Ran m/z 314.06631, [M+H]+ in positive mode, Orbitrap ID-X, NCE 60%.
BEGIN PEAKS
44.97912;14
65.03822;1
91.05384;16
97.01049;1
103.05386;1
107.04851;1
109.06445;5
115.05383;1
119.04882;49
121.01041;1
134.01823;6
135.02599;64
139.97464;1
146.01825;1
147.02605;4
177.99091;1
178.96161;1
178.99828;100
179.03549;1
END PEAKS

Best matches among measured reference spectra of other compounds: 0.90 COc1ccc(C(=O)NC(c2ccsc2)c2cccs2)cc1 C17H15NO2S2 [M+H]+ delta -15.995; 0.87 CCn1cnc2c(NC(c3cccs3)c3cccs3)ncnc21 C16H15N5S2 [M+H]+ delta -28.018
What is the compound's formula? C17H15NOS2
Write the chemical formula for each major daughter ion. 178.99828 C9H7S2+; 119.04882 C8H7O+; 91.05384 C7H7+
Rings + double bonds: 11
Annotation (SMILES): Cc1ccccc1C(=O)NCc1cc(-c2ccsc2)cs1
